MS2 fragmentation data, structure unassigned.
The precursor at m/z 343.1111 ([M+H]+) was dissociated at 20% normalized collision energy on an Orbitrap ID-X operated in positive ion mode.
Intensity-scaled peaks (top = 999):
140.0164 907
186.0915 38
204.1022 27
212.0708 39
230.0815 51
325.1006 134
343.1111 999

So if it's [M+H]+, the molecule itself is 343.1111 - 1.0073 = 342.1038 Da.
We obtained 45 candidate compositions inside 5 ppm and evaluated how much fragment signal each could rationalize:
C18H18N2O3S 0.0 ppm, 100%
C9H20FN6O3PS -0.3 ppm, 100%
C10H20ClFN6O2S -0.8 ppm, 100%
C13H19ClN6OS +2.5 ppm, 96%
Candidate C18H18N2O3S preferred (0.0 ppm, RDBE 11); candidates such as C9H20FN6O3PS achieve the same coverage only with more heteroatom kinds.
Top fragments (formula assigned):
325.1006 C18H17N2O2S+, loss of water (H2O)
230.0815 C13H12NO3+, loss of C5H7NS
212.0708 C13H10NO2+, loss of C5H9NOS
186.0915 C12H12NO+, loss of C6H7NO2S
140.0164 C6H6NOS+, loss of C12H13NO2
Fragmentation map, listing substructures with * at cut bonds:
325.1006 *C(=O)c1ccccc1C1(*)CCCN(C(=O)c2sc(C)nc2C)C1
230.0815 *C(=O)N1CCCC2(C1)OC(=O)c1ccccc12
140.0164 *C(=O)c1sc(C)nc1C
Record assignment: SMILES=Cc1nc(C)c(C(=O)N2CCCC3(C2)OC(=O)c2ccccc23)s1; formula=C18H18N2O3S
